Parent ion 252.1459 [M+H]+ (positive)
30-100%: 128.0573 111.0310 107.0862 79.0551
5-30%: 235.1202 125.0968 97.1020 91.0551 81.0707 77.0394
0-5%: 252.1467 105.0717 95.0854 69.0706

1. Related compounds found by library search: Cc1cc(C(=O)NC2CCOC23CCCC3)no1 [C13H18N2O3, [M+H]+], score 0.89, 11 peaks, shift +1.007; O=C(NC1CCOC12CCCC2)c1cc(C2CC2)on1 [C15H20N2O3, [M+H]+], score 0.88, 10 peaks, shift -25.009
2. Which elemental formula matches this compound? C11H17N5O2
3. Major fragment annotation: 235.1202 C11H15N4O2+, 128.0573 C3H6N5O+, 125.0968 C8H13O+, 111.0310 C3H3N4O+, 107.0862 C8H11+, 81.0707 C6H9+, 79.0551 C6H7+, 77.0394 C6H5+
4. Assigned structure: NC(=O)c1n[nH]nc1NC(=O)CCC1CCCC1
5. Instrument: Bruker timsTOF Pro 2
6. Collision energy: stepped 20/40/60 eV
7. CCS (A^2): 162.7
